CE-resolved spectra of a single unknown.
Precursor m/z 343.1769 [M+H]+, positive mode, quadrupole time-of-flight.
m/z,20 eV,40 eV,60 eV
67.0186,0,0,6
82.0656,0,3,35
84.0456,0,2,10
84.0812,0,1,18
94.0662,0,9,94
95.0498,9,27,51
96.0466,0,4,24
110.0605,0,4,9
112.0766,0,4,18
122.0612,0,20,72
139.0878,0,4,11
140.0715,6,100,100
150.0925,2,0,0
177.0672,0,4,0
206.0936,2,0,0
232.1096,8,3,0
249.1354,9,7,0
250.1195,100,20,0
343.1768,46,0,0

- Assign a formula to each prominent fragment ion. 139.0878 C7H11N2O+; 122.0612 C7H8NO+; 112.0766 C6H10NO+; 96.0466 C5H6NO+; 95.0498 C6H7O+; 94.0662 C6H8N+; 84.0812 C5H10N+; 82.0656 C5H8N+
- So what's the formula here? C18H22N4O3
- Elucidated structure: C1CCC1=CC(=O)N1CC(N2CC(c3nc(C4CC4)no3)CC2=O)C1
